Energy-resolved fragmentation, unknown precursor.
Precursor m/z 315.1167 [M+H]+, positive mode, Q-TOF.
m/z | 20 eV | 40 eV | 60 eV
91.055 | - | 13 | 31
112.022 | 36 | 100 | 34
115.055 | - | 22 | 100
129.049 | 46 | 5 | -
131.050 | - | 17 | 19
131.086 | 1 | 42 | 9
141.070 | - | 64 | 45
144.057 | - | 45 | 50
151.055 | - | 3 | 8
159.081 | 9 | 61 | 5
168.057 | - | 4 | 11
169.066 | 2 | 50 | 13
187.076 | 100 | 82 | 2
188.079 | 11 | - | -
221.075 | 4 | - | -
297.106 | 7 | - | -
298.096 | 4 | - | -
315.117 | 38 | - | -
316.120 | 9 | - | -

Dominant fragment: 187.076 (C12H11O2+) at low energy, 115.055 (C9H7+) at high energy.
Give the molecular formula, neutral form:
C17H18N2O2S
Give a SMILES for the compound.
Cc1cnc(CNC(=O)C2CC23CCOc2ccccc23)s1
